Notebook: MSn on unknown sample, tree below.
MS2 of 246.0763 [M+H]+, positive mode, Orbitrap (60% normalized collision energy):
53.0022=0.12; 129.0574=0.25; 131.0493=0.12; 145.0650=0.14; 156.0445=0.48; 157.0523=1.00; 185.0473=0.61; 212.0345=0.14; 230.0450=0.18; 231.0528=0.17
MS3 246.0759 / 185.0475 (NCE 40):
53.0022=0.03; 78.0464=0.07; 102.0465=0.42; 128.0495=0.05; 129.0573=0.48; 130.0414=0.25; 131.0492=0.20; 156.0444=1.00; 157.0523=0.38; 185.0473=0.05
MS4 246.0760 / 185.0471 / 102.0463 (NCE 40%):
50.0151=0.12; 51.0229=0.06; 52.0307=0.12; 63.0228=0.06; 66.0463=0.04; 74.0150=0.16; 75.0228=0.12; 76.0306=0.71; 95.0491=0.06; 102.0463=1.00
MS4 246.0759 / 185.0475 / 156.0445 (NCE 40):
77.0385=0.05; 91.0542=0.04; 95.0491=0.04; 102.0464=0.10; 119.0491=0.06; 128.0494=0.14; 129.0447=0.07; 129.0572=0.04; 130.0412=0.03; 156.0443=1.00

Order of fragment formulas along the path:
C13H12NO4+, minus C2H5O2 gives C11H7NO2+, minus CHO gives C10H6NO+
{"formula": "C13H11NO4", "name": "6-(2-methoxyphenyl)-2-oxo-1,2-dihydropyridine-3-carboxylic acid", "smiles": "[nH]1c(-c2ccccc2OC)ccc(C(=O)O)c1=O"}
